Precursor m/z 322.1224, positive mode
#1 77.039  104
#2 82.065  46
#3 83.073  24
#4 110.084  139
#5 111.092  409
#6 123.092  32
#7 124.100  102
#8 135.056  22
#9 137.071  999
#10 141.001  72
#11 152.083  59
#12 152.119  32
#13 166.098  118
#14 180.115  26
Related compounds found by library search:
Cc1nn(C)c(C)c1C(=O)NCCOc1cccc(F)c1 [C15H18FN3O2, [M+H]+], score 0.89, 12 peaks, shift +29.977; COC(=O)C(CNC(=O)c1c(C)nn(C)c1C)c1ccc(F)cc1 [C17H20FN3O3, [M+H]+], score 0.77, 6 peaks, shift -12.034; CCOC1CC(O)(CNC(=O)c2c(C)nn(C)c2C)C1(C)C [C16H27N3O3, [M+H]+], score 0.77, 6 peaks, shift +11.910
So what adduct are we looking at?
[M+H]+
neutral_monoisotopic_mass:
321.1147
Possible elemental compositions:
C15H19N3O3S (+1.3 ppm), C10H20ClN7OS (+3.9 ppm), C12H18ClF2N5O (-5.2 ppm); 50 CHNOPSFCl formulas within 10 ppm
Composition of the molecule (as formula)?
C15H19N3O3S
Functional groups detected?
amide, sulfone, benzene ring, pyrazole
Suggested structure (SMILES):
Cc1nn(C)c(C)c1C(=O)NCCS(=O)(=O)c1ccccc1
MS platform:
Bruker timsTOF Pro 2
CE:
40 eV
Collision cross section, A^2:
178.3
